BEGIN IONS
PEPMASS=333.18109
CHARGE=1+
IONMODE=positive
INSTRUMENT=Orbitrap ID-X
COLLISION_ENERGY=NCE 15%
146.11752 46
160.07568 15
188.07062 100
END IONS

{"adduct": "[M+H]+", "candidate_formulas": "C18H24N2O4 (+0.6 ppm), C16H26F2N2OS (+1.3 ppm), C11H24N8O2S (-1.4 ppm), C17H29ClO4 (-4.9 ppm); 19 CHNOPSFCl formulas within 5 ppm", "formula": "C18H24N2O4", "smiles": "C1CC(=O)N(CC(=O)N2CCC(O)(COC)CC2)c2ccccc21"}
